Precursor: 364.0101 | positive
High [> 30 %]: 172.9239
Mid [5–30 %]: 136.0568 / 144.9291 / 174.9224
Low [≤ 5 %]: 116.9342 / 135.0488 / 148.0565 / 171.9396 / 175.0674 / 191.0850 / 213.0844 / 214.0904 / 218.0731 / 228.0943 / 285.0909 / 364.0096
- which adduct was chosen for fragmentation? [M+H]+
- Exact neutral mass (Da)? 363.0019
- Neutral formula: C15H11BrFN3O2
- Main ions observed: 175.0674 C10H8FN2+; 172.9239 C5H2BrO2+; 116.9342 C3H2Br+
- Anyone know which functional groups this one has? amide; benzene ring; furan; pyrazole; aryl fluoride; aryl bromide
- Name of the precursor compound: 5-bromo-N-[1-(2-fluorophenyl)-5-methyl-1H-pyrazol-4-yl]furan-3-carboxamide
- Deduced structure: Cc1c(NC(=O)c2coc(Br)c2)cnn1-c1ccccc1F
- MS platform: Bruker timsTOF Pro 2
- Which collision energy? 40 eV
- CCS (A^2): 178.0
